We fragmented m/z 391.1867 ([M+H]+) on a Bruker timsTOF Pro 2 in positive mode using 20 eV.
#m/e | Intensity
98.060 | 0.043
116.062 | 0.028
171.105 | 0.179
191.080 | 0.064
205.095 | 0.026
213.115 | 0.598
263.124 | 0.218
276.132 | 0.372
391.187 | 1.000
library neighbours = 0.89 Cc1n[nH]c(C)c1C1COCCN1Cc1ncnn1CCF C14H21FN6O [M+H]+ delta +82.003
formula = C16H22F4N6O
fragments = 276.132 C12H17F3N3O+, 213.115 C9H14FN4O+, 98.060 C5H8NO+
groups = tertiary amine, morpholine, pyrazole, trifluoromethyl
smiles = N1(Cc2ncnn2CCF)CCOCC1c1c(C)nn(CC(F)(F)F)c1C
